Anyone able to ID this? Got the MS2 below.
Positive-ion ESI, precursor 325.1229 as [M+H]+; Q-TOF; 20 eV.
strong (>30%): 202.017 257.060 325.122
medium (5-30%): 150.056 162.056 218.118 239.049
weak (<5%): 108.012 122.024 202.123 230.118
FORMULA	C15H20N2O4S
SMILES	C#CCN(C(=O)c1ccc(CNS(C)(=O)=O)o1)C1CCCC1
